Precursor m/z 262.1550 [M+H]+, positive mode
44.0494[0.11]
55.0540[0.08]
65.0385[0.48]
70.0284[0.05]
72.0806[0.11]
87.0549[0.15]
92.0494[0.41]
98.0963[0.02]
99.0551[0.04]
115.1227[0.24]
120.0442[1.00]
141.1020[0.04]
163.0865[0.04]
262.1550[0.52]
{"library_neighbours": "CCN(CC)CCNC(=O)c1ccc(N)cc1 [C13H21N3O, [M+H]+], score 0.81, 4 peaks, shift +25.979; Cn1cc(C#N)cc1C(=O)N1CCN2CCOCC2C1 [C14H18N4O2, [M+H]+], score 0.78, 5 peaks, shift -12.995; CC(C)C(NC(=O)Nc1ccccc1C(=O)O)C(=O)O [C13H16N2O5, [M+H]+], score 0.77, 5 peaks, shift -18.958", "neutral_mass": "261.1477", "formula": "C14H19N3O2", "fragments": "120.0442 C7H6NO+, 115.1227 C6H15N2+, 92.0494 C6H6N+, 87.0549 C3H7N2O+, 65.0385 C5H5+", "groups": "amide; lactam; pyridine; piperazine", "smiles": "CCCC1C(=O)NCCN1C(=O)Cc1ccncc1", "instrument": "Orbitrap ID-X, MSn scans merged into one pseudo-MS2", "collision_energy": "merged NCE 20/30/40/60"}
